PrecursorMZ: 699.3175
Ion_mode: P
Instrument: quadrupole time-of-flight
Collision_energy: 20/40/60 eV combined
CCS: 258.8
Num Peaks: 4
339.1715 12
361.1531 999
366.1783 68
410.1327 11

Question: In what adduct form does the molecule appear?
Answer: [2M+Na]+
Question: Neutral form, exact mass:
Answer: 338.1630
Question: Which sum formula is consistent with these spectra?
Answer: C20H22N2O3
Question: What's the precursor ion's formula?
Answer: C40H44N4NaO6+
Question: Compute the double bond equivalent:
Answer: 11
